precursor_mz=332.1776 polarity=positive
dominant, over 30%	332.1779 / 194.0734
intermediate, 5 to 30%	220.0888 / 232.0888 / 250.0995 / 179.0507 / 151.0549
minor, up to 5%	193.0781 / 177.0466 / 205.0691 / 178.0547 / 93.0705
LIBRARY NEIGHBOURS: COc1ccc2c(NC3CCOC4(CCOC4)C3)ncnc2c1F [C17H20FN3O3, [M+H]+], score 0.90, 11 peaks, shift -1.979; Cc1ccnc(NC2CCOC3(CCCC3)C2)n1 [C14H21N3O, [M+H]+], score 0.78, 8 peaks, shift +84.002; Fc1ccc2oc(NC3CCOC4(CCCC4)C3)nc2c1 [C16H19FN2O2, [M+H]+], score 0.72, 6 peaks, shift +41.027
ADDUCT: [M+H]+
CANDIDATE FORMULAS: C13H25F4N3S (-0.6 ppm), C18H22FN3O2 (+2.2 ppm), C15H26ClF4N (+4.0 ppm), C10H27ClFN7S (-5.4 ppm), C15H23F6N (-9.5 ppm); 36 CHNOPSFCl formulas within 10 ppm
FORMULA: C18H22FN3O2
FRAGMENTS: 232.0888 C12H11FN3O+; 220.0888 C11H11FN3O+; 194.0734 C9H9FN3O+
RDBE: 9
NAME: 8-fluoro-7-methoxy-N-{6-oxaspiro[4.5]decan-9-yl}quinazolin-4-amine
SMILES: COc1ccc2c(NC3CCOC4(CCCC4)C3)ncnc2c1F
INSTRUMENT: Bruker timsTOF Pro 2
COLLISION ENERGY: stepped 20/40/60 eV
CCS: 181.4
